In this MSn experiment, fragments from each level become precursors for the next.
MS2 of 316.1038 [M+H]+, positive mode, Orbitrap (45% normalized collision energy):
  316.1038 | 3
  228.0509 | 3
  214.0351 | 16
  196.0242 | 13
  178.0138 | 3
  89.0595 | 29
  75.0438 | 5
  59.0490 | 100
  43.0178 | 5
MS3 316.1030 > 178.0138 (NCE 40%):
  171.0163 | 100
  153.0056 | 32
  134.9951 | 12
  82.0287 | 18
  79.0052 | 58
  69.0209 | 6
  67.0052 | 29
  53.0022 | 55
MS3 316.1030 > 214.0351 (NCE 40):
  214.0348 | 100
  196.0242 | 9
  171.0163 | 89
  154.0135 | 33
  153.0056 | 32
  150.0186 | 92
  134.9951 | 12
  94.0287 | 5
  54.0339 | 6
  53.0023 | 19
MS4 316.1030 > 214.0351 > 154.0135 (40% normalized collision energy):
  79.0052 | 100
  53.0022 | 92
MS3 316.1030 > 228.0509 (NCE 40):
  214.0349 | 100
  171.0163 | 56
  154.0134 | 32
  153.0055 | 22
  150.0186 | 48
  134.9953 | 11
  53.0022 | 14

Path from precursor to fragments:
C13H18NO8+ -(C5H14O4)-> C8H4NO4+
C13H18NO8+ -(C5H10O2)-> C8H8NO6+ -(C2H4O2)-> C6H4NO4+
C13H18NO8+ -(C4H8O2)-> C9H10NO6+
Q: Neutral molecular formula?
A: C13H17NO8
Q: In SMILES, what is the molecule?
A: COC(=O)c1c(OC)c(=O)c(C(=O)O)cn1CC(OC)OC
